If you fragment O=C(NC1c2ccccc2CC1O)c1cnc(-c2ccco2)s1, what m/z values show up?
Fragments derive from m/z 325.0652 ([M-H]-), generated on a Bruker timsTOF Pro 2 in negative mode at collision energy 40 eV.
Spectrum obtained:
strong (>30%): 146.061 [C9H8NO-]
medium (5-30%): 128.051 [C9H6N-] 130.042 [C9H6O-] 144.046 [C9H6NO-] 150.002 [C7H4NOS-] 174.056 [C10H8NO2-]
weak (<5%): 116.049 [C8H6N-] 147.057 156.045 [C10H6NO-] 172.038
Ion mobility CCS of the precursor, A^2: 189.5
